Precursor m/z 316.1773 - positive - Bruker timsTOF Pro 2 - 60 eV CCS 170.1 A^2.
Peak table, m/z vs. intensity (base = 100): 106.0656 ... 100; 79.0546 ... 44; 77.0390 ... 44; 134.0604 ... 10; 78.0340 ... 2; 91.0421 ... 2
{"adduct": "[M+H]+", "neutral_mass": "315.1695", "precursor_ion": "C16H22N5O2+", "fragments": "134.0604 C8H8NO+, 106.0656 C7H8N+, 77.0390 C6H5+", "formula": "C16H21N5O2", "rdbe": "9", "groups": "amide; pyridine; morpholine", "smiles": "CCn1cnnc1C1CN(C(=O)c2ccc(C)nc2C)CCO1"}
